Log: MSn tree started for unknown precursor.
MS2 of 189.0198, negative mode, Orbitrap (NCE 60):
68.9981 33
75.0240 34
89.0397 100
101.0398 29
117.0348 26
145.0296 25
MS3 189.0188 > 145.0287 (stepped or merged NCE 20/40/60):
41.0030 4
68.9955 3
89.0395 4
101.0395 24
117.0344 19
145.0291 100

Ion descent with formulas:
C10H5O4- -(CO2)-> C9H5O2-
Which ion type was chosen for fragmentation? [M-H]-
Which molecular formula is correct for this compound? C10H6O4
Annotated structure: O=C(O)c1ccc2c(=O)ccoc2c1
